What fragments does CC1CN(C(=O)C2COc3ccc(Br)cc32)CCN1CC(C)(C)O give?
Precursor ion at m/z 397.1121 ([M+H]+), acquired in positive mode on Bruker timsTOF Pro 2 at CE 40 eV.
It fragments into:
84.081 (int. 14) C5H10N+ / 90.046 (int. 2) C7H6+ / 98.096 (int. 8) C6H12N+ / 100.113 (int. 5) C6H14N+ / 112.076 (int. 21) C6H10NO+ / 118.041 (int. 25) C8H6O+ / 126.092 (int. 6) C7H12NO+ / 155.155 (int. 19) C9H19N2+ / 168.965 (int. 2) C7H6Br+ / 196.960 (int. 22) C8H6BrO+ / 226.123 (int. 3) / 267.994 (int. 6) C11H11BrNO2+ / 308.028 (int. 100) C14H15BrNO2+ / 322.042 (int. 6) C15H17BrNO2+ / 379.102 (int. 30) C18H24BrN2O2+
Collision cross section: 182.3
